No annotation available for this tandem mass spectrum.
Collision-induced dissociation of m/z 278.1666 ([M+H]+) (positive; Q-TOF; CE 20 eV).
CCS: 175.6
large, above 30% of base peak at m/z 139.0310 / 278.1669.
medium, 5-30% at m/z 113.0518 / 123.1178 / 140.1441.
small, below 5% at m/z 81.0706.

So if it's [M+H]+, the molecule itself is 278.1666 - 1.0073 = 277.1593 Da.
Mass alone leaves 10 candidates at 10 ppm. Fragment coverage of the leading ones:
C15H20FN3O +1.0 ppm, 100%
C17H24ClN -1.5 ppm, 85%
C12H21F2N3O2 -3.1 ppm, 31%
C18H19N3 +5.1 ppm, 85%
A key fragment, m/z 113.0518, matches C5H6FN2+ derived from C15H20FN3O and has no counterpart in C18H19N3.
Formula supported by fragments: C15H20FN3O, +1.0 ppm, RDBE 7.
Diagnostic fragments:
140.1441 C9H18N+, loss of C6H3FN2O
139.0310 C6H4FN2O+, loss of C9H17N
123.1178 C9H15+, loss of C6H6FN3O
113.0518 C5H6FN2+, loss of C10H15NO
81.0706 C6H9+, loss of C9H12FN3O
Substructures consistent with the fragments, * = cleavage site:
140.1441 *NC1CCCC(C2CC2)C1
139.0310 *C(=O)Nc1ccc(F)nc1
123.1178 *C1CCCC(C2CC2)C1
113.0518 *Nc1ccc(F)nc1
Confirmed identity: rac-1-[(1R,3S)-3-cyclopropylcyclohexyl]-3-(6-fluoropyridin-3-yl)urea, C15H20FN3O, O=C(Nc1ccc(F)nc1)NC1CCCC(C2CC2)C1
